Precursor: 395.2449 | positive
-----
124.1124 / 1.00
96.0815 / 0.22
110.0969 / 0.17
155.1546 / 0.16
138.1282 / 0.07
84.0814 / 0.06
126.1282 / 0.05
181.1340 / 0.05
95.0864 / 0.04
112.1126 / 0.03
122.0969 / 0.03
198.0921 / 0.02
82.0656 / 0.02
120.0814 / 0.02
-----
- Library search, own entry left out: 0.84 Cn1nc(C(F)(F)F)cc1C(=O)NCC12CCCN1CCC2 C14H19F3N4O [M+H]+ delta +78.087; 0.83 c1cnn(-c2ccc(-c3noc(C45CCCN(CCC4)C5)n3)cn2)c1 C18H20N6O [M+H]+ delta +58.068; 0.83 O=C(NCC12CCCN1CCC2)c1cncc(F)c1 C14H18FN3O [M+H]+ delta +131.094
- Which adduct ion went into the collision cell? [M+H]+
- Possible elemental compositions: C14H32FN8O2P (+1.6 ppm), C23H30N4O2 (+1.9 ppm), C20H40ClO3P (-6.9 ppm), C17H35ClN4O4 (+7.5 ppm); 45 CHNOPSFCl formulas within 10 ppm
- What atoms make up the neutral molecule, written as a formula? C23H30N4O2
- What's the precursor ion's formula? C23H31N4O2+
- Formula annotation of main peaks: 155.1546 C9H19N2+, 138.1282 C9H16N+, 124.1124 C8H14N+, 110.0969 C7H12N+, 96.0815 C6H10N+
- Structure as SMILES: O=c1ccccn1Cc1ccc(CNC(=O)N2CCCC2C2CCCN2C)cc1
- What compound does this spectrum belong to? 1'-methyl-N-({4-[(2-oxo-1,2-dihydropyridin-1-yl)methyl]phenyl}methyl)-[2,2'-bipyrrolidine]-1-carboxamide
- Instrument: Bruker timsTOF Pro 2
- Collision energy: 60 eV
- CCS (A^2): 189.7
